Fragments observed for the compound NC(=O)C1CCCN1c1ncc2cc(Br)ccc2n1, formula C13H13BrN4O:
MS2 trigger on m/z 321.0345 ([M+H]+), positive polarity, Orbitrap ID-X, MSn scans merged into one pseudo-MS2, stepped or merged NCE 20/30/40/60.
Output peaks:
68.049	3
168.068	3
206.955	11
224.966	15
246.986	3
258.986	5
259.982	3
260.989	10
273.998	5
276.013	100
304.008	7
321.034	11
